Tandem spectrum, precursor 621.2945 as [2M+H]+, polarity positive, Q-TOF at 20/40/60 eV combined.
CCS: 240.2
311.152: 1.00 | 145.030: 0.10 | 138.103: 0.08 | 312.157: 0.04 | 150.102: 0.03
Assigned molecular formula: C17H18N4O2
Annotate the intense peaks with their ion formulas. 311.152 C17H19N4O2+; 145.030 C9H5O2+; 138.103 C7H12N3+
Which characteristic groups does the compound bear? amide; benzene ring; furan
Resolved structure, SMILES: Cn1c(CNC(=O)c2coc3ccccc23)nnc1C1CCC1
